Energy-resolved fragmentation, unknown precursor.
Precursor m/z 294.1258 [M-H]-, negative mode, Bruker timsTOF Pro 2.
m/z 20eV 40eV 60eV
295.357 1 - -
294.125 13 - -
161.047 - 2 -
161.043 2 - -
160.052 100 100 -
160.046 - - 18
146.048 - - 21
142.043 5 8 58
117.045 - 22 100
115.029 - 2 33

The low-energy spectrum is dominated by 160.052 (C8H6N3O-), the high-energy spectrum by 117.045 (C7H5N2-).
- Write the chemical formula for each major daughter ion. 160.052 C8H6N3O-; 146.048 C8H6N2O-; 117.045 C7H5N2-; 115.029 C7H3N2-
- Which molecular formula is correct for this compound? C17H17N3O2
- Suggested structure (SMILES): COc1ccc(CCNc2nc3ccccc3c(=O)[nH]2)cc1
